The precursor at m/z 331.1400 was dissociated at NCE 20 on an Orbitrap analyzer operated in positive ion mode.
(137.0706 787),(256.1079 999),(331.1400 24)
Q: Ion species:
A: [M+H]+
Q: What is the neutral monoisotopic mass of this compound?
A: 330.1328
Q: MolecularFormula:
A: C16H18N4O4
Q: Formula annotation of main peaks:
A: 256.1079 C14H14N3O2+; 137.0706 C7H9N2O+
Q: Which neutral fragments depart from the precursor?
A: C2H5NO2 (glycine) to 256.1079
Q: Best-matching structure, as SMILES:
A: Cc1nn(C)c(C)c1C(=O)Nc1ccc(C(=O)NCC(=O)O)cc1
Q: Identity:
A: 2-{[4-(1,3,5-trimethyl-1H-pyrazole-4-amido)phenyl]formamido}acetic acid
